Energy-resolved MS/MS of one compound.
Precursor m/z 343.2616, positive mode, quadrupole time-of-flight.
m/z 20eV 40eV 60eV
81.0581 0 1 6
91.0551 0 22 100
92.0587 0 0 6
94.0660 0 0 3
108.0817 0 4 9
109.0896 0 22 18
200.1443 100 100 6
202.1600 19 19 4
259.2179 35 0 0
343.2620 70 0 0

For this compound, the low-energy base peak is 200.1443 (C14H18N+) and the high-energy base peak is 91.0551 (C7H7+).
Question: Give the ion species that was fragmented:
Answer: [M+H]+
Question: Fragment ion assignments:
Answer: 259.2179 C17H27N2+; 202.1600 C14H20N+; 200.1443 C14H18N+; 109.0896 C7H11N+; 91.0551 C7H7+
Question: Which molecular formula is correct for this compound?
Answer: C19H30N6
Question: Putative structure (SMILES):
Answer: CC(c1nnnn1C)N(C)CC1(C)CCN(Cc2ccccc2)CC1
